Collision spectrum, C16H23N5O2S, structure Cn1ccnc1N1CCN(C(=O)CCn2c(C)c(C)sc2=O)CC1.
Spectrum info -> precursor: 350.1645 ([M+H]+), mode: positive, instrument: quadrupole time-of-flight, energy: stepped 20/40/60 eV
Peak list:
- LESS ABUNDANT, 5 to 30%: 114.0377 [C5H8NS+] 124.0872 [C6H10N3+] 130.0325 [C5H8NOS+] 142.0324 [C6H8NOS+]
- ABUNDANT, over 30%: 167.1295 [C8H15N4+] 184.0431 [C8H10NO2S+] 221.1402 [C11H17N4O+] 350.1649 [C16H24N5O2S+]
